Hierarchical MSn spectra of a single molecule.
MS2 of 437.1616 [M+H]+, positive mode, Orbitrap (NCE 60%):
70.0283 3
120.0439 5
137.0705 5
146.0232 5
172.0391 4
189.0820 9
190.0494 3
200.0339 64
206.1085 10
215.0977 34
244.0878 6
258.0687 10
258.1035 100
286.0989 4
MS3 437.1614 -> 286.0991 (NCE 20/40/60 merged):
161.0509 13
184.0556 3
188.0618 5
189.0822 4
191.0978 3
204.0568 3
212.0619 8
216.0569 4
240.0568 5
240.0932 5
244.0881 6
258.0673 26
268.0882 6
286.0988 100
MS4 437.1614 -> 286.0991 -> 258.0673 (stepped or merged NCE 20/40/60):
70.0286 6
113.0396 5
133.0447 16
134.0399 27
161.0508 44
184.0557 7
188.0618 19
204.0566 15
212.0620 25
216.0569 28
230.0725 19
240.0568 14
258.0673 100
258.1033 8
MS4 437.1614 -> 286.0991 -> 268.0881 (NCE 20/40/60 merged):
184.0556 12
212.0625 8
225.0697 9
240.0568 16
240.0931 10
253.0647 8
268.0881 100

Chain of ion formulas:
C23H22FN4O4+ -(C8H9NO2)-> C15H13FN3O2+ -(C2H4)-> C13H9FN3O2+
C23H22FN4O4+ -(C8H9NO2)-> C15H13FN3O2+ -(H2O)-> C15H11FN3O+
- Elemental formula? C23H21FN4O4
- Structure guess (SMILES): c1ccc(C(=O)OC)c(NC(=O)CC2C(=O)Nc3c(CC)c(-c4ccc(F)cc4)nn32)c1
